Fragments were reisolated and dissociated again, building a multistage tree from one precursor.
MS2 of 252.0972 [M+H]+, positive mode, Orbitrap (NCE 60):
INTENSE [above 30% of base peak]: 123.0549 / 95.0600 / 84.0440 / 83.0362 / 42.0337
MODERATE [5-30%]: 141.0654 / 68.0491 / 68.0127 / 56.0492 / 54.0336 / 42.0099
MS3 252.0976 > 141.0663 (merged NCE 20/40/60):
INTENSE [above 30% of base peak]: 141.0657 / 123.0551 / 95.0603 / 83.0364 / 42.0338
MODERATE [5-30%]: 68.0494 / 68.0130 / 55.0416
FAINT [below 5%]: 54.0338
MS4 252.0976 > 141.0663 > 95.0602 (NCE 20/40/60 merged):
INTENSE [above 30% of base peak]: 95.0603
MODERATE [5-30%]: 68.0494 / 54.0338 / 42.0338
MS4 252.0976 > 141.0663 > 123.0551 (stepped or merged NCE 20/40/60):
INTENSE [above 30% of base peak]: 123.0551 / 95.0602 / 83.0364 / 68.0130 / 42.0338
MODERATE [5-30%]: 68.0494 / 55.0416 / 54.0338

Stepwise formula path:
C11H14N3O4+ -(C5H5NO2)-> C6H9N2O2+ -(CH2O2)-> C5H7N2+
C11H14N3O4+ -(C5H5NO2)-> C6H9N2O2+ -(H2O)-> C6H7N2O+
formula: C11H13N3O4
smiles: n1[nH]c(C)cc(=O)c1COC(=O)C1CNC(=O)C1
name: (6-methyl-4-oxo-1,4-dihydropyridazin-3-yl)methyl 5-oxopyrrolidine-3-carboxylate
